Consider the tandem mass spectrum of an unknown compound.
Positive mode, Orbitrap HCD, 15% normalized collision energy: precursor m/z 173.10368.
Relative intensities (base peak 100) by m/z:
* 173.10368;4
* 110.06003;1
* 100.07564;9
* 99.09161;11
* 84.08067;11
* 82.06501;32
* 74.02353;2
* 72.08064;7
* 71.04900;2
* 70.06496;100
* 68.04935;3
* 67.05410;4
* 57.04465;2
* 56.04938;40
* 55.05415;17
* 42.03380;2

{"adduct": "[M+H]+", "neutral_mass": "172.0960", "precursor_ion": "C6H13N4O2+", "fragments": "82.06501 C5H8N+; 70.06496 C4H8N+; 56.04938 C3H6N+", "formula": "C6H12N4O2", "rdbe": "3", "groups": "carboxylic acid, primary amine", "smiles": "[N-]=[N+]=NCCCCC(N)C(=O)O", "name": "azidonorleucine"}
